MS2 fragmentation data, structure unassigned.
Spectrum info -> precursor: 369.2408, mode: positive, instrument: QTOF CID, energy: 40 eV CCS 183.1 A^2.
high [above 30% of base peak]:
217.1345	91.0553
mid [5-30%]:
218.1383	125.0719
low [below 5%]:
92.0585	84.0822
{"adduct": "[M+H]+", "formula": "C20H28N6O", "smiles": "O=C(NCC1CCN(Cc2ccccc2)C1)N1CCCC(n2cncn2)C1", "name": "N-[(1-benzylpyrrolidin-3-yl)methyl]-3-(1H-1,2,4-triazol-1-yl)piperidine-1-carboxamide"}
